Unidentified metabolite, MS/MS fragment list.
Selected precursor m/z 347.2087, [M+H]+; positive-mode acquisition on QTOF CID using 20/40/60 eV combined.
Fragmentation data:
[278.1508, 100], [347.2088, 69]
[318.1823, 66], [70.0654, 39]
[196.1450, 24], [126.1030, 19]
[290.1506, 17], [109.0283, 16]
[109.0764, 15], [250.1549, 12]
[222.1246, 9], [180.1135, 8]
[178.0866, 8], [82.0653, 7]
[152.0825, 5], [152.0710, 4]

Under [M+H]+, neutral M equals 347.2087 - 1.0073 = 346.2014 Da.
Q: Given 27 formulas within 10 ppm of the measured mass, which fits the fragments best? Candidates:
C11H26N10OS +0.7 ppm, 100%
C18H26N4O3 +2.7 ppm, 100%
C13H27ClN8O +5.2 ppm, 100%
C12H27N8O2P +5.7 ppm, 100%
C11H23FN10O2 +7.1 ppm, 100%
Candidate C18H26N4O3 preferred (+2.7 ppm, RDBE 8); candidates such as C11H26N10OS achieve the same coverage only with more heteroatom kinds.
Annotated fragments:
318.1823 C17H24N3O3+, loss of CH3N
278.1508 C14H20N3O3+, loss of C4H7N
196.1450 C10H18N3O+, loss of C8H9NO2
126.1030 C6H12N3+, loss of C12H15NO3
70.0654 C4H8N+, loss of C14H19N3O3; pyrrolinium (proline/pyrrolidine immonium)
Substructures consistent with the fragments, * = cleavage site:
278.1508 *C(=O)CC(*)C(=O)N1CCC(c2noc(C(C)C)n2)CC1
196.1450 *N1CCC(c2noc(C(C)C)n2)CC1
70.0654 *CN(*)C1CC1
Verdict: C1CC(c2noc(C(C)C)n2)CCN1C(=O)C1CC(=O)N(C2CC2)C1 (formula C18H26N4O3).
Alternative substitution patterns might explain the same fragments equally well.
